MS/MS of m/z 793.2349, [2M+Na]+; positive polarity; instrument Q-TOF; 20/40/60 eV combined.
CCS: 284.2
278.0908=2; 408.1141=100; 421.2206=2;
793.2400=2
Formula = C20H17F2N3O3
